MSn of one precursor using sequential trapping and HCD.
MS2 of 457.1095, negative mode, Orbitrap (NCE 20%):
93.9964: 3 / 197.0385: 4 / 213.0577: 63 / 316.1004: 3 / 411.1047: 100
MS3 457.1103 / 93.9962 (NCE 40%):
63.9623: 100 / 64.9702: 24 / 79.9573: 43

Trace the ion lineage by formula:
C20H18FN6O4S-, minus C19H14FN5O2 gives CH4NO2S-
1. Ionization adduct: [M+HCOO]-
2. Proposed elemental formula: C19H17FN6O2S
3. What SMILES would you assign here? CNS(=O)(=O)c1ccc(CNc2ccc3nnc(-c4ccccc4F)n3n2)cc1
